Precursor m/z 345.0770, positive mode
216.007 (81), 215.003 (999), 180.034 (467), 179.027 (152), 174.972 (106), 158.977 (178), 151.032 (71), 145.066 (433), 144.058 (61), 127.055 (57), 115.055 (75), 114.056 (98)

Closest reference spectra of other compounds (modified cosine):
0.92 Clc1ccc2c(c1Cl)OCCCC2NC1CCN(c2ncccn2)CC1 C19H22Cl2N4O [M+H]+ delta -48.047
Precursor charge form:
[M+H]+
Possible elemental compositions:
C15H18Cl2N2O3 (+0.8 ppm), C12H14F2N6S2 (+2.3 ppm), C9H18FN4O5PS (-6.5 ppm), C9H15F6N2O3P (-7.9 ppm), C10H14F2N2O9 (+8.7 ppm); 117 CHNOPSFCl formulas within 10 ppm
What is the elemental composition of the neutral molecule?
C15H18Cl2N2O3
Best-matching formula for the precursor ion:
C15H19Cl2N2O3+
Label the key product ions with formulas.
215.003 C10H9Cl2O+; 179.027 C10H8ClO+; 174.972 C7H5Cl2O+; 158.977 C7H5Cl2+; 151.032 C9H8Cl+; 145.066 C10H9O+; 114.056 C5H8NO2+
What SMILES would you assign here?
C(=O)(NC1CCCOc2c1ccc(Cl)c2Cl)C(C)NC(C)=O
Instrument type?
Bruker timsTOF Pro 2
Which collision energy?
20/40/60 eV combined
CCS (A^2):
179.6
